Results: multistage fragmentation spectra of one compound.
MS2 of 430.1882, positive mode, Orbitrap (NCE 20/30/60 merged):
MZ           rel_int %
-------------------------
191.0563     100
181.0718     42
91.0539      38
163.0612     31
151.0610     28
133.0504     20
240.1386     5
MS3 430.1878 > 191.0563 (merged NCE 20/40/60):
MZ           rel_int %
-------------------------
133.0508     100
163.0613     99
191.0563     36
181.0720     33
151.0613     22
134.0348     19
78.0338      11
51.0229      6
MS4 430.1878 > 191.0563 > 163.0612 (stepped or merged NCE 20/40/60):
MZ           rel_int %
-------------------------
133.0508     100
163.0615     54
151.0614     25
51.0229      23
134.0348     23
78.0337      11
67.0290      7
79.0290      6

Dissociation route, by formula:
C24H24N5O3+ -(C16H17NO)-> C8H7N4O2+ -(CO)-> C7H7N4O+
adduct: [M+H-H2O]+
formula: C24H25N5O4
smiles: c12ncn(CC(=O)N(Cc3ccccc3)CC(O)c3cccc(OC)c3)c(=O)c1cnn2C
